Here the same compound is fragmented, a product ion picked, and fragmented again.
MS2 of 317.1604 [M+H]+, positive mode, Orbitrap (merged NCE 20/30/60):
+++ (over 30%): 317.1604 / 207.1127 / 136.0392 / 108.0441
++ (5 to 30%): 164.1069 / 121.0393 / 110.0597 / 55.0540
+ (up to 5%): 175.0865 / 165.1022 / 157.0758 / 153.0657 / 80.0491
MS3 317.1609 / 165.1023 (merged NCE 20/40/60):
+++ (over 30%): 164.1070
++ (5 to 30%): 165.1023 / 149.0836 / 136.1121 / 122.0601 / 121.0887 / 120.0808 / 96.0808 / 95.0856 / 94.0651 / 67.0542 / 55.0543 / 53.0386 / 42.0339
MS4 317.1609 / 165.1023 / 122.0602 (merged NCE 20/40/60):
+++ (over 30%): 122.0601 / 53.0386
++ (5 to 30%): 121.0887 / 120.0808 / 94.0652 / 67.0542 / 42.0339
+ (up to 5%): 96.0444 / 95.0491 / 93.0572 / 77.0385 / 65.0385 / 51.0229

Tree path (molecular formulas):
C16H21N4O3+, minus C7H8N2O2 gives C9H13N2O+, minus C2H5N gives C7H8NO+
Q: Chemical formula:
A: C16H20N4O3
Q: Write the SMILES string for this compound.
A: CC(C)C(NC(=O)c1cccc(=O)n1C)c1nc(C2CC2)no1
